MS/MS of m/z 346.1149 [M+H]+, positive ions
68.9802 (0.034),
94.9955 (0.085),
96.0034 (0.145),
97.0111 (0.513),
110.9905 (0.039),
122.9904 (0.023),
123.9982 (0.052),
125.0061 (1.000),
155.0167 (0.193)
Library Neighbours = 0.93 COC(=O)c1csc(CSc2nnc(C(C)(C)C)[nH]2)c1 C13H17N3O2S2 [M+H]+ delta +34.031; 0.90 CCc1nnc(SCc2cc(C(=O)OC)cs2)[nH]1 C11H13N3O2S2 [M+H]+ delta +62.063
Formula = C15H23NO4S2
Precursor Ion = C15H24NO4S2+
Smiles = COCc1csc(C(=O)N2CCS(=O)(=O)CC2C(C)(C)C)c1
Instrument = Bruker timsTOF Pro 2
Collision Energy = 60 eV
Ccs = 177.2
